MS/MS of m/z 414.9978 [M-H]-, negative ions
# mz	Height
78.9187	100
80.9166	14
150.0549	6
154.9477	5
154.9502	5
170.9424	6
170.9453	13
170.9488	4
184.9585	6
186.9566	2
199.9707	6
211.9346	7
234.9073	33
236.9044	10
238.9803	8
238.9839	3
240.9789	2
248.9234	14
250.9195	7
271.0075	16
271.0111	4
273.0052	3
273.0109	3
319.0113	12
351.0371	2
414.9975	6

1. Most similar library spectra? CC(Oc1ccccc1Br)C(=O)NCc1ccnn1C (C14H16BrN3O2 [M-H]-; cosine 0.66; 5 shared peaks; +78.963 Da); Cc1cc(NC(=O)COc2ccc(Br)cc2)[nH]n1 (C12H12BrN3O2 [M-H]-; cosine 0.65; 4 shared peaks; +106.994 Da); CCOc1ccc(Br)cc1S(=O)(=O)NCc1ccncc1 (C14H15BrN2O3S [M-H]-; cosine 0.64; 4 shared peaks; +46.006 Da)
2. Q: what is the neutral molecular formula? C15H17BrN2O5S
3. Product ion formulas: 248.9234 C7H6BrO3S-; 234.9073 C6H4BrO3S-; 170.9453 C6H4BrO-; 154.9502 C6H4Br-; 150.0549 C8H8NO2-; 78.9187 Br-
4. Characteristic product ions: 78.9187 = bromide
5. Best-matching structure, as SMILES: COc1ccc(Br)cc1S(=O)(=O)N(C)CC(=O)NCc1ccco1
6. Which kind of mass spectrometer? Bruker timsTOF Pro 2
7. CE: stepped 20/40/60 eV
8. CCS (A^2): 179.8
